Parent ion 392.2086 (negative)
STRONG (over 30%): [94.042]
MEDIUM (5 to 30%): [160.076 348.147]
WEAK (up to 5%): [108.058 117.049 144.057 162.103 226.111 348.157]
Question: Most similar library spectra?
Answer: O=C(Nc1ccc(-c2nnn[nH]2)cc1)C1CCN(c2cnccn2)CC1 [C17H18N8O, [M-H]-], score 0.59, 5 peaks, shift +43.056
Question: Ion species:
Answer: [M-H]-
Question: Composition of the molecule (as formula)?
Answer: C22H27N5O2
Question: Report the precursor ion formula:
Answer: C22H26N5O2-
Question: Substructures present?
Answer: amide; lactam; benzene ring; piperidine
Question: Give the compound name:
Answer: N-{1-[4-(2-oxopyrrolidin-1-yl)phenyl]ethyl}-1-(pyrazin-2-yl)piperidine-4-carboxamide
Question: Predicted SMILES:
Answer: CC(NC(=O)C1CCN(c2cnccn2)CC1)c1ccc(N2CCCC2=O)cc1
Question: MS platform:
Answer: Bruker timsTOF Pro 2
Question: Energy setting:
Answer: 60 eV
Question: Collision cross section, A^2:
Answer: 208.3
